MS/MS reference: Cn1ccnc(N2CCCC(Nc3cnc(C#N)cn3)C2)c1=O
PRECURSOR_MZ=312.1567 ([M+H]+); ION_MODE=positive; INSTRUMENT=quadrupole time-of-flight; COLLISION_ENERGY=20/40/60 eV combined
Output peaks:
Abundant (>30%): 192.114 312.157 187.099 164.083 138.067
Less abundant (5-30%): 111.056 159.067 150.067
